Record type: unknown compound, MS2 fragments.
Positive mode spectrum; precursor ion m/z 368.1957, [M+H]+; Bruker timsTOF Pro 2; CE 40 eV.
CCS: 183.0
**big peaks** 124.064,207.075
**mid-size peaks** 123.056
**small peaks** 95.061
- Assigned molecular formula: C19H24F3N3O
- Give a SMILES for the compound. Cc1nn(C)c(OCC(F)(F)F)c1CN1CCC(Cc2ccccc2)C1
